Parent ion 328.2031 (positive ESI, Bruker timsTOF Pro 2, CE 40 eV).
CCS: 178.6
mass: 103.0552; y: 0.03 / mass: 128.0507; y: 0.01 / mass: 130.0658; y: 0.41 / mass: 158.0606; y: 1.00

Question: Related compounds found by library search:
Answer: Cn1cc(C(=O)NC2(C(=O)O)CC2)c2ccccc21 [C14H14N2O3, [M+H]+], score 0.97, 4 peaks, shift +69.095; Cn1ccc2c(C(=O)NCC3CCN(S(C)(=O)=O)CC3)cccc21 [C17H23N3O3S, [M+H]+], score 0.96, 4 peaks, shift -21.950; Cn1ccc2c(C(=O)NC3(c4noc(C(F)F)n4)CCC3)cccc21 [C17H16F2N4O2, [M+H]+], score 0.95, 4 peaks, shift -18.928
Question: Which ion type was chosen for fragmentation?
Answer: [M+H]+
Question: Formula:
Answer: C19H25N3O2
Question: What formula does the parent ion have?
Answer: C19H26N3O2+
Question: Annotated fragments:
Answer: 158.0606 C10H8NO+; 130.0658 C9H8N+
Question: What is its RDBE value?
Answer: 9
Question: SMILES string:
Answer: Cn1ccc2c(C(=O)N3CCC(N4CCOCC4)C3C)cccc21
